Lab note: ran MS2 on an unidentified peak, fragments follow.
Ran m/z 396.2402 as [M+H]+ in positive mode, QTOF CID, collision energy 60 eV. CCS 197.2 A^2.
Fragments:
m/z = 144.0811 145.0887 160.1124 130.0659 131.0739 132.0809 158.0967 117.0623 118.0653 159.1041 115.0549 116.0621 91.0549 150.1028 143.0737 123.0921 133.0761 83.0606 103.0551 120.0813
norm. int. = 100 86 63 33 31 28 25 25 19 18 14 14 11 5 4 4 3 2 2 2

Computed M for [M+H]+: 396.2402 - 1.0073 = 395.2329
Formula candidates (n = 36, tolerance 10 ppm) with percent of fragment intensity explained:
C22H29N5O2 +2.0 ppm, 95%
C17H30ClN9 +4.2 ppm, 95%
C27H29N3 -8.2 ppm, 95%
On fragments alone C22H29N5O2 and C27H29N3 are a draw. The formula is C22H29N5O2 (+2.0 ppm, RDBE 11).
Identify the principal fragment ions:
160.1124 C11H14N+, loss of C11H16N4O2
145.0887 C10H11N+, loss of C12H19N4O2
144.0811 C10H10N+, loss of C12H20N4O2
131.0739 C9H9N+, loss of C13H21N4O2
130.0659 C9H8N+, loss of C13H22N4O2
Pieces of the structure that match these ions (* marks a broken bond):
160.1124 *C1(c2ccc(N(C)C)cc2)CC1
The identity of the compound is CC(=O)NC1CN(C(=O)C2(c3ccc(N(C)C)cc3)CC2)CC1c1nccn1C, formula C22H29N5O2.
